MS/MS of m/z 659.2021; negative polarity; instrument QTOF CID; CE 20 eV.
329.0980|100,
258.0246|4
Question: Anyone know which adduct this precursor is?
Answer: [2M-H]-
Question: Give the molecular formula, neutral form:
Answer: C14H19FN2O4S
Question: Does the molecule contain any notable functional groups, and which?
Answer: carboxylic acid; sulfonamide; benzene ring; pyrrolidine; aryl fluoride
Question: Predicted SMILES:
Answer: O=C(O)C(CNS(=O)(=O)N1CCCC1)Cc1cccc(F)c1
